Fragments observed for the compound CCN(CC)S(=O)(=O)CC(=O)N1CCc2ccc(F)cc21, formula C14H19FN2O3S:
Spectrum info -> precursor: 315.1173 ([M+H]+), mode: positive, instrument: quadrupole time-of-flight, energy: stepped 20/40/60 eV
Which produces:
74.097 | 24
103.054 | 9
109.045 | 3
123.061 | 9
130.065 | 9
135.048 | 23
138.072 | 10
148.056 | 4
150.072 | 100
178.067 | 18
242.029 | 26
315.117 | 6
